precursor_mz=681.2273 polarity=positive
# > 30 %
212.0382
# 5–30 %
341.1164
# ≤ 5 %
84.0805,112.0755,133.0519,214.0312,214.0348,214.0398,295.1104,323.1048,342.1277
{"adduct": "[2M+H]+", "neutral_mass": "340.1093", "formula": "C15H20N2O5S", "fragments": "341.1164 C15H21N2O5S+, 295.1104 C14H19N2O3S+, 212.0382 C9H10NO3S+", "smiles": "Cc1ccc(C(=O)N2CCCC(C(=O)O)C2)cc1NS(C)(=O)=O", "instrument": "Bruker timsTOF Pro 2", "collision_energy": "60 eV", "ccs": "238.8"}
